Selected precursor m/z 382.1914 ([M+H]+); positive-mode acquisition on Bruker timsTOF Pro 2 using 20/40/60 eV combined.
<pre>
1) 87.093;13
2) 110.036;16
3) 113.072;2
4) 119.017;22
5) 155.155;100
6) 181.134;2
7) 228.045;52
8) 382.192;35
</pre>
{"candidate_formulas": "C19H28ClF4N (-1.4 ppm), C17H27N5O3S (+1.7 ppm), C13H26F2N7O2P (-3.3 ppm); 61 CHNOPSFCl formulas within 10 ppm", "formula": "C17H27N5O3S", "name": "4-cyclopentyl-N-[1-(1,1-dioxo-1lambda6-thiolan-3-yl)-1H-pyrazol-5-yl]piperazine-1-carboxamide", "smiles": "O=C(Nc1ccnn1C1CCS(=O)(=O)C1)N1CCN(C2CCCC2)CC1"}
